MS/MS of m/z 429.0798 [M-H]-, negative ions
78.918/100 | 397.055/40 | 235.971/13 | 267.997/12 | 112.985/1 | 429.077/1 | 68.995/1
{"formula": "C21H23BrN2O3", "fragments": "397.055 C20H18BrN2O2-, 267.997 C11H11BrNO2-, 235.971 C10H7BrNO-, 78.918 Br-", "diagnostic_ions": "78.918 = bromide", "groups": "amide, methoxy, carbamate, benzene ring, aryl bromide", "smiles": "COC(=O)N1CCc2ccc(Br)cc2C1C(=O)Nc1c(C)cc(C)cc1C", "instrument": "Orbitrap ID-X", "collision_energy": "merged NCE 15/20/60"}
